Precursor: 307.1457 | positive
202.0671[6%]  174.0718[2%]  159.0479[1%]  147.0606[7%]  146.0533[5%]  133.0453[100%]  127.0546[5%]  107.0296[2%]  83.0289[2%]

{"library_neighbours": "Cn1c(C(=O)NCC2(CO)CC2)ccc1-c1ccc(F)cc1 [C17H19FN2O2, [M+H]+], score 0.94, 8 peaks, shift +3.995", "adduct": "[M+H]+", "candidate_formulas": "C16H19FN2O3 (+1.5 ppm), C24H18 (-7.9 ppm), C14H19ClN6 (+8.0 ppm), C13H23FN2O3S (-9.5 ppm); 32 CHNOPSFCl formulas within 10 ppm", "formula": "C16H19FN2O3", "fragments": "202.0671 C12H9FNO+", "smiles": "Cn1c(C(=O)NC(C)(CO)CO)ccc1-c1ccc(F)cc1", "instrument": "Bruker timsTOF Pro 2", "collision_energy": "60 eV", "ccs": "175.3"}
